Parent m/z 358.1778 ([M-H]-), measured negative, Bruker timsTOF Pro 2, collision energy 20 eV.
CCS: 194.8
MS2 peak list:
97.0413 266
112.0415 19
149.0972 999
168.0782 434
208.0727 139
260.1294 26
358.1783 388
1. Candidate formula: C19H25N3O4
2. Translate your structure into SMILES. Cc1cc(NC(=O)CN(C)C(=O)COc2ccc(C(C)(C)C)cc2)no1
